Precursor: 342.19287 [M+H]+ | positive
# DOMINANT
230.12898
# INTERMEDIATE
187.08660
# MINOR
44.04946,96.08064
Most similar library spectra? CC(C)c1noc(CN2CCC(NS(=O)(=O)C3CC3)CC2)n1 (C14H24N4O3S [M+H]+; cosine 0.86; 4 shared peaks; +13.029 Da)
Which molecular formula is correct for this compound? C18H23N5O2
Q: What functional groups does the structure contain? tertiary amine, benzene ring, piperidine, imidazole
SMILES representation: CC(C)c1noc(CN2CCC(n3c(=O)[nH]c4ccccc43)CC2)n1
MS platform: Orbitrap ID-X
CE: 30% (normalized)
